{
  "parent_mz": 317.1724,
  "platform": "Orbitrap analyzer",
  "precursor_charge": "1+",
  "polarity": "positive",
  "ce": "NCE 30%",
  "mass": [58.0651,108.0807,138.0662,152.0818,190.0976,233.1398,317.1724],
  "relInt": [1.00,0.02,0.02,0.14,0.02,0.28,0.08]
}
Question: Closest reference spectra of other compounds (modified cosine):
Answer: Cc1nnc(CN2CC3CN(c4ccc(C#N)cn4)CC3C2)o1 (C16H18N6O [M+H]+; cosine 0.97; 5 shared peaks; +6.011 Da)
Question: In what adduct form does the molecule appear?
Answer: [M+H]+
Question: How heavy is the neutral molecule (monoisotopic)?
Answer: 316.1648
Question: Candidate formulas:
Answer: C15H20N6O2 (+1.1 ppm), C11H25FN2O7 (+1.7 ppm), C10H23F3N6S (-1.8 ppm), C10H21ClN10 (+3.8 ppm); 14 CHNOPSFCl formulas within 5 ppm
Question: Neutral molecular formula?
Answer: C15H20N6O2
Question: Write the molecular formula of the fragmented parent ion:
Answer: C15H21N6O2+
Question: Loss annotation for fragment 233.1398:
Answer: C3H4N2O
Question: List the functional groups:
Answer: methoxy; tertiary amine; pyrrolidine; pyrimidine
Question: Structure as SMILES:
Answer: COc1ccnc(N2CC3CN(Cc4nc(C)no4)CC3C2)n1
